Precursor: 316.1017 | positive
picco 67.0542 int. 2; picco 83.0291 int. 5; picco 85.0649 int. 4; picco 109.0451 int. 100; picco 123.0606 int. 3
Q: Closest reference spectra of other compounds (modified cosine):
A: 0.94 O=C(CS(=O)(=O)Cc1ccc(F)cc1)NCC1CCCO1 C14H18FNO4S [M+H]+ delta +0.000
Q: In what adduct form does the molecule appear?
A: [M+H]+
Q: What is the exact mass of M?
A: 315.0941
Q: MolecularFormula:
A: C14H18FNO4S
Q: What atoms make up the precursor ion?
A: C14H19FNO4S+
Q: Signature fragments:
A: 109.0451 = fluorobenzyl
Q: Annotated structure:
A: O=C(CS(=O)(=O)Cc1cccc(F)c1)NCC1CCCO1
Q: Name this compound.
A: 2-[(3-fluorophenyl)methanesulfonyl]-N-[(oxolan-2-yl)methyl]acetamide
Q: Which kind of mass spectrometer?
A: Bruker timsTOF Pro 2
Q: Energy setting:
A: 40 eV
Q: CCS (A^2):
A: 166.6
